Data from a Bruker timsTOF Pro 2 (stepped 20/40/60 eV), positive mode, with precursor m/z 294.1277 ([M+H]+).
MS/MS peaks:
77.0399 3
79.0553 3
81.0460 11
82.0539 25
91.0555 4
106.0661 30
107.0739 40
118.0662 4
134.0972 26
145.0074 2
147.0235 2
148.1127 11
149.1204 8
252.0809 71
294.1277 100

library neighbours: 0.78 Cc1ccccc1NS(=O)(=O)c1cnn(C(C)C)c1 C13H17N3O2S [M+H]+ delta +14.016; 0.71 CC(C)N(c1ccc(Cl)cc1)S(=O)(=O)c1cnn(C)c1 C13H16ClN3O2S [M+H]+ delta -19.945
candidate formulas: C12H13F2N7 (+1.3 ppm), C14H19N3O2S (+2.1 ppm), C13H21ClFNO3 (+3.5 ppm), C13H24ClNO2S (-4.1 ppm), C9H20ClN7S (+5.1 ppm); 27 CHNOPSFCl formulas within 10 ppm
formula: C14H19N3O2S
precursor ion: C14H20N3O2S+
fragments: 252.0809 C11H14N3O2S+; 149.1204 C10H15N+; 148.1127 C10H14N+; 134.0972 C9H12N+; 107.0739 C7H9N+; 106.0661 C7H8N+; 82.0539 C4H6N2+; 81.0460 C4H5N2+
rdbe: 7
smiles: Cc1ccccc1N(C(C)C)S(=O)(=O)c1cnn(C)c1
name: 1-methyl-N-(2-methylphenyl)-N-(propan-2-yl)-1H-pyrazole-4-sulfonamide
